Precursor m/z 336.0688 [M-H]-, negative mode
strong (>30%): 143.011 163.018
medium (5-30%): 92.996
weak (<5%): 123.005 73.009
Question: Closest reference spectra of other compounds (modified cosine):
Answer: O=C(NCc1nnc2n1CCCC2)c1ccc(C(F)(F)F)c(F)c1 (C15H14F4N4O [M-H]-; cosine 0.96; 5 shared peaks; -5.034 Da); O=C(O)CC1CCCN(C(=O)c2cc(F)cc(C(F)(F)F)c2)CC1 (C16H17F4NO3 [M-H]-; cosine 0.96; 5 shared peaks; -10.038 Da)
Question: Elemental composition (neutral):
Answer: C14H15F4NO2S
Question: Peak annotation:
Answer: 163.018 C7H3F4-; 143.011 C7H2F3-
Question: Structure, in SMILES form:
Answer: O=C(NCC1(O)CCSCC1)c1cccc(C(F)(F)F)c1F
Question: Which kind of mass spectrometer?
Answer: Bruker timsTOF Pro 2
Question: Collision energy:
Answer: 60 eV
Question: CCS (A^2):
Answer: 171.8
